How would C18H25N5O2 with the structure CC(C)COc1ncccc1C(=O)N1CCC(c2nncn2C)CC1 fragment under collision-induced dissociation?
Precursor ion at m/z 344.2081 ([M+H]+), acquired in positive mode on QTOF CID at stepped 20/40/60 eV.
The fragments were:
MZ: 82.066 abundance: 7 annotation: C5H8N+
MZ: 84.056 abundance: 4 annotation: C3H6N3+
MZ: 94.029 abundance: 16 annotation: C5H4NO+
MZ: 122.025 abundance: 54 annotation: C6H4NO2+
MZ: 150.103 abundance: 8 annotation: C8H12N3+
MZ: 165.114 abundance: 5 annotation: C8H13N4+
MZ: 167.130 abundance: 100 annotation: C8H15N4+
MZ: 178.087 abundance: 4 annotation: C10H12NO2+
MZ: 288.146 abundance: 60 annotation: C14H18N5O2+
MZ: 344.209 abundance: 10 annotation: C18H26N5O2+
